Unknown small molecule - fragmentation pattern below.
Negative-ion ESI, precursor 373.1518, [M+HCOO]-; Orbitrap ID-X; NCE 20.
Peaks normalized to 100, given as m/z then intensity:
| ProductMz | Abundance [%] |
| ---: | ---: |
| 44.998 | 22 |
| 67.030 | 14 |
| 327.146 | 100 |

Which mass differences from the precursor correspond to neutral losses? CH2O2 (formic acid from the adduct) to 327.146
Formula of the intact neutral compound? C17H20N4O3
Which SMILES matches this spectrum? COc1ccc(OC)c2c1cc(C(=O)NCCn1ccnc1)n2C
